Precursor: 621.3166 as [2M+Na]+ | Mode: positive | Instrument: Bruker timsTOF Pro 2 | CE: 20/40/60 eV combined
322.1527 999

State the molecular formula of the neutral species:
C17H21N3O2
Precursor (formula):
C34H42N6NaO4+
Peak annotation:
322.1527 C17H21N3NaO2+
double_bond_equivalents:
9
